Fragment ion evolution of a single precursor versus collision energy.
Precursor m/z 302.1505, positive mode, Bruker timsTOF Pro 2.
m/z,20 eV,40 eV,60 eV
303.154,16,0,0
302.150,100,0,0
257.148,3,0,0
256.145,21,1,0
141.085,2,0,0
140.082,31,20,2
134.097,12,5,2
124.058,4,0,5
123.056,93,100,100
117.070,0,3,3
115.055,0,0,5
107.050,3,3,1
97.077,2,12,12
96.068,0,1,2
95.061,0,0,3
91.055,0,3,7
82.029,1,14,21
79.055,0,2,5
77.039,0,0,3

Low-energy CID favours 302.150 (C16H20N3O3+), whereas high-energy CID favours 123.056 (C6H7N2O+).
Q: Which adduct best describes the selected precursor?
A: [M+H]+
Q: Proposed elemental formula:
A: C16H19N3O3
Q: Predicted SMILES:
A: CCC(NC(=O)c1cn(C)nc1C)(C(=O)O)c1ccccc1
